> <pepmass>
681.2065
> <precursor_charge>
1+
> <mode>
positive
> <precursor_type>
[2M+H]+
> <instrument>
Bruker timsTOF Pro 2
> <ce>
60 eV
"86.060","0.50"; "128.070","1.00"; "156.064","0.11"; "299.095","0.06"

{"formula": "C16H18ClFN2O3", "rdbe": "8", "groups": "amide, alcohol, benzene ring, pyrrolidine, aryl fluoride, aryl chloride", "smiles": "CC(=O)N1CC(O)CC1C(=O)N1CCc2c(Cl)cc(F)cc2C1"}
